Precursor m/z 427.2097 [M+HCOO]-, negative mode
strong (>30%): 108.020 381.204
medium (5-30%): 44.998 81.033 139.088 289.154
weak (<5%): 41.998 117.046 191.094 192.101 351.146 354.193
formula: C20H26N6O2
smiles: c1(NC(=O)C2CCCN(C(=O)N3CCCC3)C2)cnn(Cc2ccncc2)c1
instrument: Orbitrap ID-X, MSn scans merged into one pseudo-MS2
collision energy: stepped or merged NCE 15/20/40/60
